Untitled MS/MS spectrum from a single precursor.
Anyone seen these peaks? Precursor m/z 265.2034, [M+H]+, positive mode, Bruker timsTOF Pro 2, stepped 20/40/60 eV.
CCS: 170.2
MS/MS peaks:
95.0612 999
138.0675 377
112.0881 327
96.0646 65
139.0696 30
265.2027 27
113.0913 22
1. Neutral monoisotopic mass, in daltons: 264.1950
2. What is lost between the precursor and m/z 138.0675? C8H17N
3. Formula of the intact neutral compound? C14H24N4O
4. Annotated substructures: urea; imidazole
5. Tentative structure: CC(NC(=O)NCc1nccn1C)C1CCCCC1
